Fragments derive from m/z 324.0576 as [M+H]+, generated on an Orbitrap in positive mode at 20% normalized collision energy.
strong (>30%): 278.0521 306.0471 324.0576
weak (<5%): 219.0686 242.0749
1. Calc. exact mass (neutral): 323.0495
2. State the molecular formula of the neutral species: C14H14ClN3O2S
3. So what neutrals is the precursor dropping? H2O (water) to 306.0471; CH2O2 (formic acid (or H2O + CO)) to 278.0521
4. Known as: Pirinixic acid
5. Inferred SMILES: Cc1cccc(Nc2cc(Cl)nc(SCC(=O)O)n2)c1C
